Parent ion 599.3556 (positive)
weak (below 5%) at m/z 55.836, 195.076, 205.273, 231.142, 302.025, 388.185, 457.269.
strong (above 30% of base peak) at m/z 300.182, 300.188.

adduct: [2M+H]+
formula: C16H21N5O
precursor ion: C32H43N10O2+
instrument: Bruker timsTOF Pro 2
collision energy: 20 eV
ccs: 242.4
